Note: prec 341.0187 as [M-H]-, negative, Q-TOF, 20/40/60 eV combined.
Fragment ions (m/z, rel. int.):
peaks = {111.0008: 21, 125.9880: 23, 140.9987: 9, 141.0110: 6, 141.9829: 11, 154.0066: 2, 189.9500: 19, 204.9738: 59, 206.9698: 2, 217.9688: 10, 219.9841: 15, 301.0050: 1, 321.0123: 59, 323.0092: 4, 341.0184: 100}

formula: C11H13ClF2N2O4S
rdbe: 5
smiles: COc1ccc(S(=O)(=O)NCC(=O)NCC(F)F)cc1Cl
